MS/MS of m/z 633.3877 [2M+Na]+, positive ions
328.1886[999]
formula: C18H27NO3
fragments: 328.1886 C18H27NNaO3+
rdbe: 6
instrument: Bruker timsTOF Pro 2
collision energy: 20/40/60 eV combined
ccs: 249.5
